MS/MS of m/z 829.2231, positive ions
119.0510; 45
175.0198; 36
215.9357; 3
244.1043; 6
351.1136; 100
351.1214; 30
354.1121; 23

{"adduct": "[2M+H]+", "formula": "C21H22N2O3S2", "smiles": "CCNC(=O)c1cccc(CNC(=O)c2sc3ccccc3c2CS(C)=O)c1", "instrument": "Bruker timsTOF Pro 2", "collision_energy": "60 eV", "ccs": "257.2"}
